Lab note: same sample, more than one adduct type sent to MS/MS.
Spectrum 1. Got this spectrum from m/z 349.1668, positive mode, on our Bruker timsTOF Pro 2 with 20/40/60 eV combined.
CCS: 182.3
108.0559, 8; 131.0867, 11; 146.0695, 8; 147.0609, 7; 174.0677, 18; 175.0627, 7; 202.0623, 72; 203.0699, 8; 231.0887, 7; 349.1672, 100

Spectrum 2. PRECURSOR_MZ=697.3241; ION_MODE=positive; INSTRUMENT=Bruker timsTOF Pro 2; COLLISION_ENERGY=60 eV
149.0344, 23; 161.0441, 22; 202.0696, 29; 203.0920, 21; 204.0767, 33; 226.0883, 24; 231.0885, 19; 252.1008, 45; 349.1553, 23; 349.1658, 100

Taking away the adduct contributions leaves 348.1595 from 349.1668 as [M+H]+; 348.1584 from 697.3241 as [2M+H]+.
Formula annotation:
C20H20N4O2
Note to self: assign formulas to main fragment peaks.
from the [2M+H]+ precursor, 349.1658 C20H21N4O2+, 252.1008 C16H14NO2+, 204.0767 C10H10N3O2+, 203.0920 C10H11N4O+, 149.0344 C7H5N2O2+
Write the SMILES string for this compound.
Cc1ccc(C2CC2NC(=O)c2ccc(=O)n(-c3cnn(C)c3)c2)cc1
